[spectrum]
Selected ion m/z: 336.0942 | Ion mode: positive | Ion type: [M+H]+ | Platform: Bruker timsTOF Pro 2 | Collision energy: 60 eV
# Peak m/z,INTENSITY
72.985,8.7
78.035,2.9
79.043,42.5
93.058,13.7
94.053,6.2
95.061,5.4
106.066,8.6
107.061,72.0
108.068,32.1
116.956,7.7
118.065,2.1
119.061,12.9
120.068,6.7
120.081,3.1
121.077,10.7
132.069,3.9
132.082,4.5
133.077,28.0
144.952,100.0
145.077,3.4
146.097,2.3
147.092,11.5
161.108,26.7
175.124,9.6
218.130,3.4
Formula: C16H18ClN3OS
Smiles: O=C(NCC1CCN(c2ccncc2)CC1)c1ccc(Cl)s1
